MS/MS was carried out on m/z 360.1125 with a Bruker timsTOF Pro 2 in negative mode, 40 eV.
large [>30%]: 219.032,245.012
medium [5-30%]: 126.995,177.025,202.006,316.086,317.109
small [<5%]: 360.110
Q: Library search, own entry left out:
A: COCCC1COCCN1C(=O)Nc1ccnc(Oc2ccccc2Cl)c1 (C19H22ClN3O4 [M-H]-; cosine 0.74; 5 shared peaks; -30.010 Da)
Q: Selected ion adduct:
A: [M-H]-
Q: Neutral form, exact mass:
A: 361.1193
Q: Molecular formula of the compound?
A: C18H20ClN3O3
Q: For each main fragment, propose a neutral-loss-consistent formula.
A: 316.086 C16H15ClN3O2-, 245.012 C12H6ClN2O2-, 219.032 C11H8ClN2O-, 202.006 C11H5ClNO-, 126.995 C6H4ClO-
Q: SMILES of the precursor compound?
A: CC1CN(C(=O)Nc2ccnc(Oc3ccccc3Cl)c2)CC(C)O1
